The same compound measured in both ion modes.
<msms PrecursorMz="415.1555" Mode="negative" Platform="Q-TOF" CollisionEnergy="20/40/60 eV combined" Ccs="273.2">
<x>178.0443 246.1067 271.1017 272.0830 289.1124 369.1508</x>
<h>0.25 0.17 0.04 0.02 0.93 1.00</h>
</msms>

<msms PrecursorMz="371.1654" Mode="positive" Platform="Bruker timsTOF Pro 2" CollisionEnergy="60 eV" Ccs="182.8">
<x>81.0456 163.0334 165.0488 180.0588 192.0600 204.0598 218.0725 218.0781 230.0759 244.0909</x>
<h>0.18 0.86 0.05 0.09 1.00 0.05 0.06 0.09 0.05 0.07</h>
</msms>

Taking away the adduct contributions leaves 370.1573 from 415.1555 as [M+HCOO]-; 370.1581 from 371.1654 as [M+H]+.
Suggest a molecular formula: C18H22N6OS
For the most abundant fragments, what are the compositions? from the [M+HCOO]- precursor, 369.1508 C18H21N6OS-; 289.1124 C14H17N4OS-; 271.1017 C14H15N4S-; 246.1067 C13H16N3S-; 178.0443 C8H8N3S-
Which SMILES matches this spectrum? Cc1sc2ncnc(N3CCC(C(=O)NCc4c[nH]cn4)CC3)c2c1C
